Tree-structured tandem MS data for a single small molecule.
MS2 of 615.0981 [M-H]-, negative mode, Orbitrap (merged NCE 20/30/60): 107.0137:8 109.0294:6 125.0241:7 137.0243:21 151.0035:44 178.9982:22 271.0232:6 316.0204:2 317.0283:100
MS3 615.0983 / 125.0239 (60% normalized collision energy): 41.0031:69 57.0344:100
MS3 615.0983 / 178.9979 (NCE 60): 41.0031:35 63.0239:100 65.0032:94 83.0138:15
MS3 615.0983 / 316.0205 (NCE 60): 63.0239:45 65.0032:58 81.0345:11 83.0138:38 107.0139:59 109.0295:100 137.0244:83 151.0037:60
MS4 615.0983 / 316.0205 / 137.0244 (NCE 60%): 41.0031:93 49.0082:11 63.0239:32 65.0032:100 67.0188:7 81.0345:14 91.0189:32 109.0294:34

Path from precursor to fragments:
C28H23O16-, minus C22H18O13 gives C6H5O3-
C28H23O16-, minus C20H20O11 gives C8H3O5-
C28H23O16-, minus C13H15O8 gives C15H8O8-, minus C8H3O5 gives C7H5O3-
Question: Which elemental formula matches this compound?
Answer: C28H24O16
Question: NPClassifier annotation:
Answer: Shikimates and Phenylpropanoids / Flavonoids / Flavonols
Question: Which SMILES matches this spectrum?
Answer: c1(O)cc(C(=O)OC2C(Oc3c(-c4cc(O)c(O)c(O)c4)oc4cc(O)cc(O)c4c3=O)OC(C)C(O)C2O)cc(O)c1O
Question: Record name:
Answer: Gallomyricitrin
Question: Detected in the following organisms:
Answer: Phedimus selskianus, Morella rubra
